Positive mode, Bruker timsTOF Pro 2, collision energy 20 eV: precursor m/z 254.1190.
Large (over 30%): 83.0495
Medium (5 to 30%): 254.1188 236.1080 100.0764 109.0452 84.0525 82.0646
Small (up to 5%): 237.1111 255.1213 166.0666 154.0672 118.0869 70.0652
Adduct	[M+H]+
Neutral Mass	253.1114
Precursor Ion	C13H17FNO3+
Fragments	236.1080 C13H15FNO2+; 109.0452 C7H6F+; 100.0764 C5H10NO+; 83.0495 C5H7O+; 82.0646 C5H8N+
Neutral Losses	H2O (water) to 236.1080
Diagnostic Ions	109.0452 = fluorobenzyl
Formula	C13H16FNO3
Rdbe	6
Groups	amide; alcohol; benzene ring; aryl fluoride
Smiles	c1(CC(=O)NCC2(O)CCOC2)ccccc1F
